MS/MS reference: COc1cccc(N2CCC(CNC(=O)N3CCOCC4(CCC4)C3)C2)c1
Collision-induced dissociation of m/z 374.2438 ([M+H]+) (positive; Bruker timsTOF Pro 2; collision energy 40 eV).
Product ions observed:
strong (>30%): 233.129 [C13H17N2O2+]
medium (5-30%): 81.070 [C6H9+] 142.123 [C8H16NO+] 188.107 [C12H14NO+] 190.123 [C12H16NO+]
weak (<5%): 79.055 [C6H7+] 136.076 [C8H10NO+]
CCS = 191.0
